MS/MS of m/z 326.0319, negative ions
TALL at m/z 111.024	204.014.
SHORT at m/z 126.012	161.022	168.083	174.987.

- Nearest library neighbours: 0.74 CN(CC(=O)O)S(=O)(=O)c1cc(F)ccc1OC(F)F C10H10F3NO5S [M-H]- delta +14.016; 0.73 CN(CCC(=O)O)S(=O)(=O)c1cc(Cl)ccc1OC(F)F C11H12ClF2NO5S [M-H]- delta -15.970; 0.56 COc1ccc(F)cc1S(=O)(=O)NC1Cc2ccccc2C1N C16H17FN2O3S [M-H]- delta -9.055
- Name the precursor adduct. [M-H]-
- Formula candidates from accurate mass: C11H12F3NO5S (+1.1 ppm), C12H14ClN5S2 (+3.9 ppm), C8H10F5NO7 (+4.4 ppm), C12H13F4NOS2 (+5.2 ppm); 83 CHNOPSFCl formulas within 10 ppm
- Formula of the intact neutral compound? C11H12F3NO5S
- Which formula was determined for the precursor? C11H11F3NO5S-
- Main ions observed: 204.014 C7H7FNO3S-
- Give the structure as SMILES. C(=O)(O)C(C)N(C)S(=O)(=O)c1cc(F)ccc1OC(F)F
- Which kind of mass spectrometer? Bruker timsTOF Pro 2
- Energy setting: 40 eV
- CCS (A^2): 167.3
